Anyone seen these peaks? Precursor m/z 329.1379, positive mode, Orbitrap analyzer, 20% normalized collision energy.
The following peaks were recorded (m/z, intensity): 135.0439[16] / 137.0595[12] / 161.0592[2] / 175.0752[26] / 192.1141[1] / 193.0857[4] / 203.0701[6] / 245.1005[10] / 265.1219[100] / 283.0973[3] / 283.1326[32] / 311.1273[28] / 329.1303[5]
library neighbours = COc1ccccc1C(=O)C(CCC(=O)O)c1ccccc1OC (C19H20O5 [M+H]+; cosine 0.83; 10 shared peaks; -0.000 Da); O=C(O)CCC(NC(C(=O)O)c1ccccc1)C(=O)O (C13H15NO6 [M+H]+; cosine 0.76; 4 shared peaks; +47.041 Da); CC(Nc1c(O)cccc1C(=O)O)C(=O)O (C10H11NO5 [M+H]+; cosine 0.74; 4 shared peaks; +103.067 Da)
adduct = [M+H]+
candidate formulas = C19H20O5 (-1.4 ppm), C12H23ClF2N4S (+1.9 ppm), C8H22ClN8O2P (+4.4 ppm), C12H17F5N4O (-5.0 ppm); 29 CHNOPSFCl formulas within 5 ppm
formula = C19H20O5
neutral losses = H2O (water) to 311.1273, CH2O2 (formic acid (or H2O + CO)) to 283.1326
class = Phenylpropanoids and polyketides / Stilbenes
smiles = COc1ccc(C(=O)C(CCC(=O)O)c2ccc(OC)cc2)cc1
